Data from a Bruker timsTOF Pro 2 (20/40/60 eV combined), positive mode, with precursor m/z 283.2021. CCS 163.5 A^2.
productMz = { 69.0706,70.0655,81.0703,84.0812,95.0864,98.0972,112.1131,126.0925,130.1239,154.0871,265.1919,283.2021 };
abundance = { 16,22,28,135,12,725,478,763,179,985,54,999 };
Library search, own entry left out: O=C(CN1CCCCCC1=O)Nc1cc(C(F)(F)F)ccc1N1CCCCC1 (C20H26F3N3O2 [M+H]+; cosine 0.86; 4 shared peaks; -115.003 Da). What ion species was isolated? [M+H]+. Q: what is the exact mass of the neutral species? 282.1943. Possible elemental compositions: C15H26N2O3 (+1.7 ppm), C12H27FN2O4 (-2.3 ppm), C9H27N6O2P (+5.4 ppm), C8H23FN8O2 (+7.2 ppm); 10 CHNOPSFCl formulas within 10 ppm. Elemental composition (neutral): C15H26N2O3. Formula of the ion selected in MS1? C15H27N2O3+. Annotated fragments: 154.0871 C8H12NO2+, 126.0925 C7H12NO+, 98.0972 C6H12N+. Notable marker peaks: 84.0812 = tetrahydropyridinium (piperidine type). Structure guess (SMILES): O=C1CCCCCN1CC(=O)N1CCCCC1CCO.
